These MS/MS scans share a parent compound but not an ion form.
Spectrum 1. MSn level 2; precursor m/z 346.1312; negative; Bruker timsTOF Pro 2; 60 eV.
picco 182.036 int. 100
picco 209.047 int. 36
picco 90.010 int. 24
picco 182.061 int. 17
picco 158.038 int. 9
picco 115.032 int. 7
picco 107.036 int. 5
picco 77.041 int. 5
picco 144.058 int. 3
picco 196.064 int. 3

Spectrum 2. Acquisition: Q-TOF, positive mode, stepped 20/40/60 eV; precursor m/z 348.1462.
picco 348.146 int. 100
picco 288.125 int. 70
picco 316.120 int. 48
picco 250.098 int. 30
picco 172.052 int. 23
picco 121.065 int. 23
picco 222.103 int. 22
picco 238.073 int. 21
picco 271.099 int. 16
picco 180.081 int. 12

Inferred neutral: 347.1385 from 346.1312 as [M-H]-; 347.1389 from 348.1462 as [M+H]+
1. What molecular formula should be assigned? C19H17N5O2
2. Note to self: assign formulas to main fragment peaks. from the [M-H]- precursor, 209.047 C11H5N4O-; 182.036 C10H4N3O-; 107.036 C4H3N4-; 90.010 C4N3-; 77.041 C6H5-
3. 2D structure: COC(C(=O)Nc1ccc(-n2cc(C#N)c(N)n2)cc1)c1ccccc1
